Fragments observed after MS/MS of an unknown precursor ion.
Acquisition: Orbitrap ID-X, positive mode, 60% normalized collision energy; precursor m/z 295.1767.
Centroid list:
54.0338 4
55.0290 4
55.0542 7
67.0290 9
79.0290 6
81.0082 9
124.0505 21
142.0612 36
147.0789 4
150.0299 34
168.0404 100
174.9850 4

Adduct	[M+H]+
Neutral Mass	294.1692
Precursor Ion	C14H23N4O3+
Fragments	168.0404 C6H6N3O3+; 150.0299 C6H4N3O2+; 142.0612 C5H8N3O2+; 124.0505 C5H6N3O+; 79.0290 C4H3N2+; 55.0542 C4H7+; 55.0290 C2H3N2+
Formula	C14H22N4O3
Rdbe	6
Groups	ester, methoxy, urea, pyrazole
Smiles	COC(=O)c1cc(NC(=O)NCC2(C(C)C)CC2)n(C)n1
